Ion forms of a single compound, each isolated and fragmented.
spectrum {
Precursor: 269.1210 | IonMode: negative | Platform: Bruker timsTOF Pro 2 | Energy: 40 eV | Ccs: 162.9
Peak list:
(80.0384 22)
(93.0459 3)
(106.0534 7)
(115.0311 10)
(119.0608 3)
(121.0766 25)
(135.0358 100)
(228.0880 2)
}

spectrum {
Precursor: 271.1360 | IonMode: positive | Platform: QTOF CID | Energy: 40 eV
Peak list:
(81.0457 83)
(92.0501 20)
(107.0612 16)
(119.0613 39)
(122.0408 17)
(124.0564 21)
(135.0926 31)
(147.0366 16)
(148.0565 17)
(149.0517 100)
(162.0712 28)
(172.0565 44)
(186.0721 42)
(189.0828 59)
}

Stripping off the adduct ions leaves 270.1283 from 269.1210 as [M-H]-, 270.1287 from 271.1360 as [M+H]+.
Identify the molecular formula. C15H15FN4
Peak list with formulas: from the [M-H]- precursor, 135.0358 C7H4FN2-; 121.0766 C7H9N2-; 115.0311 C7H3N2-; 106.0534 C6H6N2-; 80.0384 C4H4N2-
Canonical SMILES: N#Cc1c(F)cccc1N1CCCC(c2ccn[nH]2)C1
Library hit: 2-fluoro-6-[3-(1H-pyrazol-5-yl)piperidin-1-yl]benzonitrile
